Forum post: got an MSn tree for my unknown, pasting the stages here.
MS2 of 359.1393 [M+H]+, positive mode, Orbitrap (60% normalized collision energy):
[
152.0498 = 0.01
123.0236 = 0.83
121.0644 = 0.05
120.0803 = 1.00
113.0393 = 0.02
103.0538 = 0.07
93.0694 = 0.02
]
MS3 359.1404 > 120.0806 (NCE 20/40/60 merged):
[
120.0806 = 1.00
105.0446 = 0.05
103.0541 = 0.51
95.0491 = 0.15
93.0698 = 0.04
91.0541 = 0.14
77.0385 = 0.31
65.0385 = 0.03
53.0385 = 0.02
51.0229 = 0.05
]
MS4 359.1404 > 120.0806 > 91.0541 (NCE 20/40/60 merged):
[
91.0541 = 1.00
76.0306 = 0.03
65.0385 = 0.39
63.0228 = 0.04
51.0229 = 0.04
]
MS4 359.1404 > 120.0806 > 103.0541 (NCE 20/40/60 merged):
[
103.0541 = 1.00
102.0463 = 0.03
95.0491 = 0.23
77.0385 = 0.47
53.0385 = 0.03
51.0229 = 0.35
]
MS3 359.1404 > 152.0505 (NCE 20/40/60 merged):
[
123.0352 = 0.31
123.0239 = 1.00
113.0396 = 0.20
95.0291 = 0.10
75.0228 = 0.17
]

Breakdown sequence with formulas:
C19H20FN2O4+ -(C11H10FNO4)-> C8H10N+ -(CH3N)-> C7H7+
C19H20FN2O4+ -(C11H10FNO4)-> C8H10N+ -(H3N)-> C8H7+
C19H20FN2O4+ -(C11H13NO3)-> C8H7FNO+
Formula	C19H19FN2O4
Smiles	COC(=O)C(Cc1ccccc1)NC(=O)CNC(=O)c1ccc(F)cc1
